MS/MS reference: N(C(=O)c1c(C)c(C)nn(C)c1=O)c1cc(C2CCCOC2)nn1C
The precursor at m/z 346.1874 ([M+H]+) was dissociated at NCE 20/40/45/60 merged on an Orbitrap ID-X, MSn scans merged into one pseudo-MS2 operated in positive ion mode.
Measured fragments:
strong (>30%): 183.0764 182.1287 164.1182 136.0392 110.0712 108.0443 80.0494 53.0385
medium (5-30%): 137.0709 98.0712 68.0494 65.0385
